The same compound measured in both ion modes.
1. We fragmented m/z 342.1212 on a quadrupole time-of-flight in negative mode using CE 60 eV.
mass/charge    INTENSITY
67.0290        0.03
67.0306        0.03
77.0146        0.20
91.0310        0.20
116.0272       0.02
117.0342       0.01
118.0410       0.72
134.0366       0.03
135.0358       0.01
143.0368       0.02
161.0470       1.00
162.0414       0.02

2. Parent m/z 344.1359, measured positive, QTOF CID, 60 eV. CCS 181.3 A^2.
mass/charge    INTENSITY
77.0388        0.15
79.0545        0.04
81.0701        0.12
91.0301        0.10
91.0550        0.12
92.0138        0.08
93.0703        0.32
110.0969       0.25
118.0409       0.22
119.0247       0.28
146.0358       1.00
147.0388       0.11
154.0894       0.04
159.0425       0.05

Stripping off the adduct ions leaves 343.1285 from 342.1212 as [M-H]-; 343.1286 from 344.1359 as [M+H]+.
Q: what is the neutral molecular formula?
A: C16H17N5O4
Q: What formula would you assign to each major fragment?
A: from the [M-H]- precursor, 161.0470 C7H5N4O-, 118.0410 C6H4N3-
Q: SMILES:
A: C(N)(=O)c1cnn2c(C(=O)N3CC4CCCC4(C(=O)O)C3)ccnc12
